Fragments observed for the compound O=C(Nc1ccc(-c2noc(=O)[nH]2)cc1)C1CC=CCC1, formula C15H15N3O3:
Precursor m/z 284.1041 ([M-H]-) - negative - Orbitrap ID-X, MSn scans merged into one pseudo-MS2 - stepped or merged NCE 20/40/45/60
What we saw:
<41.9982, 31> [CNO-]|<105.0458, 3>|<131.0489, 3> [C7H5N3-]|<133.0406, 6> [C7H5N2O-]|<187.0513, 2>|<241.0979, 11>|
<284.1034, 100> [C15H14N3O3-]
